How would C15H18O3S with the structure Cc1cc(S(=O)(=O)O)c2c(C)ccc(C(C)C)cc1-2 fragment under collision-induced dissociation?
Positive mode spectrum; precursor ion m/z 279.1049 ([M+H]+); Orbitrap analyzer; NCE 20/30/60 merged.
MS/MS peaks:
- small peaks (up to 5%): 153.070 [C12H9+]
- mid-size peaks (5 to 30%): 155.085 [C12H11+] 168.093 279.104 [C15H19O3S+]
- big peaks (over 30%): 183.117 [C14H15+] 198.140 [C15H18+]
